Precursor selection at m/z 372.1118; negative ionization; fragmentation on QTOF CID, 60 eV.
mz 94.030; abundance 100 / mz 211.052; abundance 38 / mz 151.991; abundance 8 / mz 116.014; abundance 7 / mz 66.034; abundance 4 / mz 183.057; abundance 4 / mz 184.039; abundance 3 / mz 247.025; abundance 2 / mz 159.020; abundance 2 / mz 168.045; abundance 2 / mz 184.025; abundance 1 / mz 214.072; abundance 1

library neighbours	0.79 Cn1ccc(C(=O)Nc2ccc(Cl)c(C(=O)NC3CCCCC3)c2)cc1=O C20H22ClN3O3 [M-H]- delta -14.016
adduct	[M-H]-
formula	C19H20ClN3O3
fragments	211.052 C12H7N2O2-, 151.991 C7H3ClNO-, 116.014 C7H2NO-, 94.030 C5H4NO-, 66.034 C4H4N-
smiles	O=C(Nc1ccc(Cl)c(C(=O)NC2CCCCC2)c1)c1cc[nH]c(=O)c1
name	N-[4-chloro-3-(cyclohexylcarbamoyl)phenyl]-2-oxo-1,2-dihydropyridine-4-carboxamide
